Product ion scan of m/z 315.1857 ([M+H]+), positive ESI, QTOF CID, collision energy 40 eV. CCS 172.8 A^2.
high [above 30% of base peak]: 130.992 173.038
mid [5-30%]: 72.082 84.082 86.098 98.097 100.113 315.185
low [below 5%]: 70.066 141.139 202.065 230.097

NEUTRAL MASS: 314.1776
FORMULA: C14H26N4O2S
PRECURSOR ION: C14H27N4O2S+
SMILES: CCC1CN(C)CCCN1S(=O)(=O)c1cnn(C(C)C)c1
